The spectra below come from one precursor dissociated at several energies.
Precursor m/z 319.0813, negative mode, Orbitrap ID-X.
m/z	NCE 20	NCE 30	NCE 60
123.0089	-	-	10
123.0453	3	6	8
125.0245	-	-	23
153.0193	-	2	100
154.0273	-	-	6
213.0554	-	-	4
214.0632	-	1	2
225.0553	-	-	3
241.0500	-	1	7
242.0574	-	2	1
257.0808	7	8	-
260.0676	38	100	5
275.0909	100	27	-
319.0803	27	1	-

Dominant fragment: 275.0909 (C15H15O5-) at low energy, 153.0193 (C7H5O4-) at high energy.
{"adduct": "[M-H]-", "fragments": "275.0909 C15H15O5-; 260.0676 C14H12O5-; 153.0193 C7H5O4-; 125.0245 C6H5O3-", "formula": "C16H16O7", "class": "Diphenylethers", "name": "barceloneic acid A", "smiles": "COc1cc(O)c(Oc2cc(C)cc(O)c2C(=O)O)c(CO)c1"}
